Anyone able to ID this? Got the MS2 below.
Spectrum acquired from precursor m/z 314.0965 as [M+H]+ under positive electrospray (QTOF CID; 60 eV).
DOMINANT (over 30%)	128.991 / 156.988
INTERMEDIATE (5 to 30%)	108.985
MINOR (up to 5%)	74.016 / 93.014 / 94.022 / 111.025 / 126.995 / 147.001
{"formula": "C15H17ClFNO3", "smiles": "O=C(O)CCC1CCCN(C(=O)c2cc(Cl)ccc2F)C1"}
